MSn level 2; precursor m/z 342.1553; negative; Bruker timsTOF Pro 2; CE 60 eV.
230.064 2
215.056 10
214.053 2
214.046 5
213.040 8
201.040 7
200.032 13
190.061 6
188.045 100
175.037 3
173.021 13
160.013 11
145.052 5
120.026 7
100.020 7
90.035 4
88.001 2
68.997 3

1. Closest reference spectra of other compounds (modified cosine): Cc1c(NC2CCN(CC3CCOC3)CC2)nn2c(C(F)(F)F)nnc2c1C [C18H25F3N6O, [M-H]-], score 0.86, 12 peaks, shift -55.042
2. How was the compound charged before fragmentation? [M-H]-
3. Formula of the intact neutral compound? C15H20F3N5O
4. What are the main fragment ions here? 215.056 C8H6F3N4-, 213.040 C8H4F3N4-, 201.040 C7H4F3N4-
5. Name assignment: 1-({[7,8-dimethyl-3-(trifluoromethyl)-[1,2,4]triazolo[4,3-b]pyridazin-6-yl]amino}methyl)cyclohexan-1-ol
6. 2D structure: OC1(CNc2nn3c(C(F)(F)F)nnc3c(C)c2C)CCCCC1
